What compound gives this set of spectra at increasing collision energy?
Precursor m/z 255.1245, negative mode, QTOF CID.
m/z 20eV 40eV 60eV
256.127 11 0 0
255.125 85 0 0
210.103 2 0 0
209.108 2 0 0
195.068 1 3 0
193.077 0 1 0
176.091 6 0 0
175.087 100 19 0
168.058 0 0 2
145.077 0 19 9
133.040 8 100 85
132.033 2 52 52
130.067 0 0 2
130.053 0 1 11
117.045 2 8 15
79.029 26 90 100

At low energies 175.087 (C10H11N2O-) dominates the spectrum; 79.029 (C4H3N2-) does so at high energies.
Which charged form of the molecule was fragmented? [M-H]-. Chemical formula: C14H16N4O. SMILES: CCCNc1ccccc1NC(=O)c1ccnnc1.
